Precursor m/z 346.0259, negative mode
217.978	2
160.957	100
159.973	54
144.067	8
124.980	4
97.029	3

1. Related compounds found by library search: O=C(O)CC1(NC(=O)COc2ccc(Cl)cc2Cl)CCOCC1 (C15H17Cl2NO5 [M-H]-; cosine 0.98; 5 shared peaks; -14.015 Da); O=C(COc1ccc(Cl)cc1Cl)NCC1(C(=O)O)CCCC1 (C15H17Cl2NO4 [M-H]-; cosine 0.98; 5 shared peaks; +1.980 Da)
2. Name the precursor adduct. [M-H]-
3. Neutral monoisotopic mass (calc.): 347.0327
4. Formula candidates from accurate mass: C14H15Cl2NO5 (+1.3 ppm), C16H6ClN7O (+2.7 ppm), C16H11FNO5P (-7.8 ppm); 114 CHNOPSFCl formulas within 10 ppm
5. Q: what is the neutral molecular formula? C14H15Cl2NO5
6. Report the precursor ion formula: C14H14Cl2NO5-
7. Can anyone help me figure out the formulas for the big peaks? 160.957 C6H3Cl2O-, 144.067 C6H10NO3-, 124.980 C6H2ClO-
8. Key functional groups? carboxylic acid; amide; benzene ring; aryl chloride
9. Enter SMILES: O=C(O)CC1(NC(=O)COc2ccc(Cl)cc2Cl)CCOC1
10. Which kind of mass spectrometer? Bruker timsTOF Pro 2
11. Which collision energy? 40 eV
12. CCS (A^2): 177.4
